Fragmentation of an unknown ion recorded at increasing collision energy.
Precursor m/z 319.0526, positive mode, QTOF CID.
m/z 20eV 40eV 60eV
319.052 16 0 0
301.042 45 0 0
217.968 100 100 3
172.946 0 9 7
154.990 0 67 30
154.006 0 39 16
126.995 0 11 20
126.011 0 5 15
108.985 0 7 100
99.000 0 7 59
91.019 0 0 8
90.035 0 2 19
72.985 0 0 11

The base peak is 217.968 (C7H5ClNO3S+) when the collision energy is low and 108.985 (C6H2Cl+) when it is high.
Ion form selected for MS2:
[M+H]+
Predicted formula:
C12H15ClN2O4S
Deduced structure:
C1N(C(=O)c2ccc(S(N)(=O)=O)c(Cl)c2)CCC1(C)O
